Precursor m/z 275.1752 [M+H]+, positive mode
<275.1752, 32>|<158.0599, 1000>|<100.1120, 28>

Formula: C16H22N2O2. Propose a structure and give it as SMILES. c1c(C(=O)NC(CO)C(C)CC)ccc2ccn(C)c12. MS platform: Orbitrap ID-X. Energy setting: NCE 20%.
